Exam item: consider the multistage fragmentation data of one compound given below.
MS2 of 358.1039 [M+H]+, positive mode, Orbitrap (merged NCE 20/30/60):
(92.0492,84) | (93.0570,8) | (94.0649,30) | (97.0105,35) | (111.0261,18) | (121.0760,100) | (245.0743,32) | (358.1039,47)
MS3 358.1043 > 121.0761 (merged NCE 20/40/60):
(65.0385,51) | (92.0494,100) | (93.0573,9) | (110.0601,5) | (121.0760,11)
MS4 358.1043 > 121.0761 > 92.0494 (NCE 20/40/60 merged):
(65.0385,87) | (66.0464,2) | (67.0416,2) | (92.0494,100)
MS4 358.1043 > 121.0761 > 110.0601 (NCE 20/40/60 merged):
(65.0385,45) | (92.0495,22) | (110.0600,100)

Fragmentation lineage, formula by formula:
C18H20N3OS2+ -(C11H11NOS2)-> C7H9N2+ -(CH3N)-> C6H6N+
FORMULA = C18H19N3OS2
SMILES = C(CN(Cc1cccnc1)C(=O)NCc1cccs1)c1cccs1
